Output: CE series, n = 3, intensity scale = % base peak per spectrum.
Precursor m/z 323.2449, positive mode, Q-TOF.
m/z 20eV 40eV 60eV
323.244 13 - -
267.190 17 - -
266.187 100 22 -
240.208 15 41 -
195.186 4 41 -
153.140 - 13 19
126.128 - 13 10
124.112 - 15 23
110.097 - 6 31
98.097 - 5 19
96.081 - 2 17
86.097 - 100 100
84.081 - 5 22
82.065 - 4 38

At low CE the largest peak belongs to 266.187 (C14H24N3O2+); by high CE, 86.097 (C5H12N+) is largest.
1. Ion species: [M+H]+
2. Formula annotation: C17H30N4O2
3. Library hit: 3-cyclopropyl-1-{2-[9-(propan-2-yl)-3,9-diazabicyclo[4.2.1]nonan-3-yl]propanoyl}urea
4. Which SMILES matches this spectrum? C(C)(C(=O)NC(=O)NC1CC1)N1CCC2CCC(C1)N2C(C)C
